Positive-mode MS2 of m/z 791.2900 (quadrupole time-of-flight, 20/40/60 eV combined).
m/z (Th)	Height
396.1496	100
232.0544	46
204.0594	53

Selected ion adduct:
[2M+H]+
What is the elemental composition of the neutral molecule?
C20H21N5O2S
Tentative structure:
CC(=O)Nc1ccc(C)c(NC(=O)C2CCCN2c2ncnc3sccc23)c1
